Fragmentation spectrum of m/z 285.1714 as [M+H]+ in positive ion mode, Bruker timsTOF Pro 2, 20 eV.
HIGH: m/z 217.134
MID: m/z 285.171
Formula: C16H20N4O
Fragments: 217.134 C13H17N2O+
Rdbe: 9
Smiles: NC(=O)c1cccc(CN2CCCCC2c2ncc[nH]2)c1
